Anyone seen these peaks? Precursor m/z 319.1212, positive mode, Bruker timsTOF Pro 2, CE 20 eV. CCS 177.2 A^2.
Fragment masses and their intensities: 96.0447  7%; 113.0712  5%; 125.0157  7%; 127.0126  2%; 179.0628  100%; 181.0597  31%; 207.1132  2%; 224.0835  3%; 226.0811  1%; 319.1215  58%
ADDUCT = [M+H]+
FORMULA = C17H19ClN2O2
SMILES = c1(CNC(=O)C2(c3ccc(Cl)cc3)CCCC2)cc(C)no1
NAME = 1-(4-chlorophenyl)-N-[(3-methyl-1,2-oxazol-5-yl)methyl]cyclopentane-1-carboxamide
